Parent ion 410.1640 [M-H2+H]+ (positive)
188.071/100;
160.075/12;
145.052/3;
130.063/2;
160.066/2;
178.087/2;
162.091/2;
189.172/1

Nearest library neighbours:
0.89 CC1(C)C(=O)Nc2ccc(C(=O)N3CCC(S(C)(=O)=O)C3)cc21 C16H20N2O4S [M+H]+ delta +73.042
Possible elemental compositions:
C23H26ClN3O2 (+2.5 ppm), C14H30N5O5PS (+4.5 ppm), C16H31FN3O4PS (-8.1 ppm); 111 CHNOPSFCl formulas within 10 ppm
Molecular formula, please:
C23H26ClN3O2
Top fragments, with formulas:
188.071 C11H10NO2+, 160.075 C10H10NO+
Functional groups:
amide, lactam, tertiary amine, benzene ring, pyrrolidine, aryl chloride
Structural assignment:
CC1(C)C(=O)Nc2cc(C(=O)NCC(c3ccccc3Cl)N3CCCC3)ccc21
Best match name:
N-[2-(2-chlorophenyl)-2-(pyrrolidin-1-yl)ethyl]-3,3-dimethyl-2-oxo-2,3-dihydro-1H-indole-6-carboxamide
Instrument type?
Bruker timsTOF Pro 2
Which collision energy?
40 eV
Collision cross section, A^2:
205.4
